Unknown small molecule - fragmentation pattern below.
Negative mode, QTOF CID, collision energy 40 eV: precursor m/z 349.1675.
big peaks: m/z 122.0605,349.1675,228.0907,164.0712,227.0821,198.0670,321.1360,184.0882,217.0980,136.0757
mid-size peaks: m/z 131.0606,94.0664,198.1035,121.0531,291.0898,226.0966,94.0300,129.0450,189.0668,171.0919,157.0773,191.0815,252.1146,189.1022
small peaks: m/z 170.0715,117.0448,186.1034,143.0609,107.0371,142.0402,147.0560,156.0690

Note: [M-H]- assumed; M = 349.1675 + 1.0073 = 350.1748 Da.
Taking C20H22N4O2 from the 47 candidates at 10 ppm (+1.4 ppm error, RDBE 12).
My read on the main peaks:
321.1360 C18H17N4O2-, loss of ethylene (C2H4)
217.0980 C12H13N2O2-, loss of C8H8N2
198.0670 C11H8N3O-, loss of C9H13NO
184.0882 C11H10N3-, loss of C9H11NO2
164.0712 C9H10NO2-, loss of C11H11N3
131.0606 C8H7N2-, loss of C12H14N2O2
122.0605 C7H8NO-, loss of C13H13N3O
Fragment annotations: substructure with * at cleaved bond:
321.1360 *c1cc(C(=O)N2CCCC2c2nc3ccccc3n2C)cc(=O)[nH]1
217.0980 *C1CCCN1C(=O)c1cc(CC)[nH]c(=O)c1
184.0882 *N1CCCC1c1nc2ccccc2n1*
131.0606 *c1nc2ccccc2n1C
Record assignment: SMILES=CCc1cc(C(=O)N2CCCC2c2nc3ccccc3n2C)cc(=O)[nH]1; formula=C20H22N4O2
